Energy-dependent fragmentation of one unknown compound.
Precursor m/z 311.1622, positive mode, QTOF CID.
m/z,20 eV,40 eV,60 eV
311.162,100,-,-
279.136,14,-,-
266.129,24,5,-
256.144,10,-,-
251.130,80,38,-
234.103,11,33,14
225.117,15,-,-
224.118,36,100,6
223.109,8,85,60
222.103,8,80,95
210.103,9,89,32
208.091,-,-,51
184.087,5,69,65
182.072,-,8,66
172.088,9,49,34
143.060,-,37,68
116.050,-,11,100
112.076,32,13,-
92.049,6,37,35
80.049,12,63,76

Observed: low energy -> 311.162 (C16H19N6O+) base peak; high energy -> 116.050 (C8H6N+) base peak.
1. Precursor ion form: [M+H]+
2. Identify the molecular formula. C16H18N6O
3. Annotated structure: COC1CN(c2nc3c(cc2C#N)CCC3)CC1c1c[nH]nn1
